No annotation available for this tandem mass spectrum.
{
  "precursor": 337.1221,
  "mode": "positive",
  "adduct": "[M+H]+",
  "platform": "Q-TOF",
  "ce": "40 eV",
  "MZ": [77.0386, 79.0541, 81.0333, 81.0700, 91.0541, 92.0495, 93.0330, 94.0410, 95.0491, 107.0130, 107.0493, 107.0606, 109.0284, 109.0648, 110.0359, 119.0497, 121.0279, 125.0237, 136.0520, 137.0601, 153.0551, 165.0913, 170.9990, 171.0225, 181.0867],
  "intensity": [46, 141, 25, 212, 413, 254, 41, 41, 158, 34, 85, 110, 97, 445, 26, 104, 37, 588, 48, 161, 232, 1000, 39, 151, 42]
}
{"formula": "C16H20N2O4S", "smiles": "CCOc1ccc(S(=O)(=O)NCc2ccccn2)cc1OCC"}
